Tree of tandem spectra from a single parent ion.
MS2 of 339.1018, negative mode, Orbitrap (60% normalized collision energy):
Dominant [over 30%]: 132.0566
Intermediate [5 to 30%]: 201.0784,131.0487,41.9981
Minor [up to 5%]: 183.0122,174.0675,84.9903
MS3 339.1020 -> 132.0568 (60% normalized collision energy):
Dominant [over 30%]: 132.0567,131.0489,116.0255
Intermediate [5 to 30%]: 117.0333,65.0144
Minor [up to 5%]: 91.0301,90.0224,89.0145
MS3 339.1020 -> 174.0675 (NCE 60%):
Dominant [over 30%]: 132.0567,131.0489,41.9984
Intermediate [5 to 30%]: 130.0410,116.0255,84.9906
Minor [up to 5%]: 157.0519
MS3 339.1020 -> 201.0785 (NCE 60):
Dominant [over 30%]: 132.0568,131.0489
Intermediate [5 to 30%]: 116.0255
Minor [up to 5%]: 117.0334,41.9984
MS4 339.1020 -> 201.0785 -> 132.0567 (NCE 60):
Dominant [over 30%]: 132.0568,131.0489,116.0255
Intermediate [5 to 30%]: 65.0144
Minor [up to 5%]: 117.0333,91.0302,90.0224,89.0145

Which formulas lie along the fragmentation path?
C18H16ClN4O- -(C11H10ClNO)-> C7H6N3-
C18H16ClN4O- -(C9H8ClN)-> C9H8N3O-
C18H16ClN4O- -(C8H7Cl)-> C10H9N4O- -(C3H3NO)-> C7H6N3-
adduct: [M-H]-
formula: C18H17ClN4O
smiles: Cc1nc2nccc(C(=O)NC3CC(c4ccc(Cl)cc4)C3)c2[nH]1
